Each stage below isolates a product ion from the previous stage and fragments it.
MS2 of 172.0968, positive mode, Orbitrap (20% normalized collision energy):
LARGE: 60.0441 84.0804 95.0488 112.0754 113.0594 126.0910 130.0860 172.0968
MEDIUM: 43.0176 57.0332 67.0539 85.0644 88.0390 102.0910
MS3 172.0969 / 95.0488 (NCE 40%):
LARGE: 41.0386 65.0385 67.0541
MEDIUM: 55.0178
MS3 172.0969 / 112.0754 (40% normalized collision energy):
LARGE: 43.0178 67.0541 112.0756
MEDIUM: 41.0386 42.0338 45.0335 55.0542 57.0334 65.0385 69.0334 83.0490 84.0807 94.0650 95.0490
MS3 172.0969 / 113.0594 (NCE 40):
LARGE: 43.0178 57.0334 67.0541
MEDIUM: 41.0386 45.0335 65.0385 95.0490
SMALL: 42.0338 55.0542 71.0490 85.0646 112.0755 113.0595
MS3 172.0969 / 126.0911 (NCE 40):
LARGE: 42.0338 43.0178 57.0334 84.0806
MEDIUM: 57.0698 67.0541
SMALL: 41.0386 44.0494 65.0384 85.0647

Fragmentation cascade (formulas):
C8H14NO3+, minus C2H7NO2 gives C6H7O+
C8H14NO3+, minus C2H4O2 gives C6H10NO+
C8H14NO3+, minus C2H5NO gives C6H9O2+
C8H14NO3+, minus CH2O2 gives C7H12NO+
{"adduct": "[M+H]+", "formula": "C8H13NO3", "smiles": "CC(=O)NC(C)(C(=O)O)C1CC1"}
